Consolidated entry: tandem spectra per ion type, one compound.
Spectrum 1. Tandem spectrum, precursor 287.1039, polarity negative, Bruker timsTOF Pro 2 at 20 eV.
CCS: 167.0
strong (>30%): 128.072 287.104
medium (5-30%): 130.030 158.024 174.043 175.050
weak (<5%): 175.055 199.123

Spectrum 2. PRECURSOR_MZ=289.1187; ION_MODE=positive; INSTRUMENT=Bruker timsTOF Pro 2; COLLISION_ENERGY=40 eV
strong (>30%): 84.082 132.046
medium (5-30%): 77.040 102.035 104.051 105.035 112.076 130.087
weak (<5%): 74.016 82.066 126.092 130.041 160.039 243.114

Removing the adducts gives 288.1112 from 287.1039 as [M-H]-, 288.1114 from 289.1187 as [M+H]+.
{"formula": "C15H16N2O4", "fragments": "from the [M+H]+ precursor, 132.046 C8H6NO+, 112.076 C6H10NO+, 104.051 C7H6N+, 84.082 C5H10N+, 77.040 C6H5+", "smiles": "CC1(C(=O)O)CCN(C(=O)Cc2noc3ccccc23)C1"}
